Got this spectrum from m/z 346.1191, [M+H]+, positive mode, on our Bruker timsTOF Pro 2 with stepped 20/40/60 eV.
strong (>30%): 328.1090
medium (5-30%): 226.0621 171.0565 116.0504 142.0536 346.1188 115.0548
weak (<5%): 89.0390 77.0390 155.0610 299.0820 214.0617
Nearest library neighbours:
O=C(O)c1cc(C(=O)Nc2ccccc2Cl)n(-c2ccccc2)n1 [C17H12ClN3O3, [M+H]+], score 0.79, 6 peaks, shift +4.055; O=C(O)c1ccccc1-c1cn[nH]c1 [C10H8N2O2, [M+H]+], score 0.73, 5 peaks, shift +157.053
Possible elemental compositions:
C13H15N9OS (-0.6 ppm), C20H15N3O3 (+1.4 ppm), C16H21ClFNO4 (-7.2 ppm); 76 CHNOPSFCl formulas within 10 ppm
Q: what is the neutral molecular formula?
C20H15N3O3
Which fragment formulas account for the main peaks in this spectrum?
328.1090 C20H14N3O2+; 226.0621 C12H8N3O2+; 171.0565 C10H7N2O+
What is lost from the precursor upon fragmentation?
H2O (water) to 328.1090
DBE:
15
Identify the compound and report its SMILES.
O=C(O)c1cc(C(=O)NCC#Cc2ccccc2)n(-c2ccccc2)n1
